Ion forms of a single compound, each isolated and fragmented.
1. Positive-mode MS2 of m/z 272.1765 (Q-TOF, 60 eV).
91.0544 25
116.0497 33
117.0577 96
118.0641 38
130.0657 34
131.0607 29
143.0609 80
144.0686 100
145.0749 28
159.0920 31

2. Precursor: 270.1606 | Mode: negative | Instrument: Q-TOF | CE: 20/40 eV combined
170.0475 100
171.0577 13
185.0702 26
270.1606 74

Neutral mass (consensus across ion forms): 271.1692 from 272.1765 as [M+H]+; 271.1679 from 270.1606 as [M-H]-
1. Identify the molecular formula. C16H21N3O
2. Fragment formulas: from the [M-H]- precursor, 185.0702 C11H9N2O-, 171.0577 C10H7N2O-, 170.0475 C10H6N2O-
3. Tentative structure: CN(CC(=O)N1CCCCC1)c1cccc2cc[nH]c12
